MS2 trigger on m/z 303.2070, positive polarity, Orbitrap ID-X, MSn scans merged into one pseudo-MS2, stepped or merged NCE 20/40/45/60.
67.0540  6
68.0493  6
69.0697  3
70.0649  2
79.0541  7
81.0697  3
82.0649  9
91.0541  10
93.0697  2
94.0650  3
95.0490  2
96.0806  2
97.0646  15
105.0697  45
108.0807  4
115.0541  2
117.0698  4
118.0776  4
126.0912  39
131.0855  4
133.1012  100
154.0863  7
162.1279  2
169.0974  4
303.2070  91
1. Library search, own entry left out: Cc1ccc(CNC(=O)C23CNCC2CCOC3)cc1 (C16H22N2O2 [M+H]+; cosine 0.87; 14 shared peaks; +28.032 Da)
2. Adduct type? [M+H]+
3. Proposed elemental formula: C18H26N2O2
4. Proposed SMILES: CC(C)c1ccc(CNC(=O)C23CCOCC2CNC3)cc1
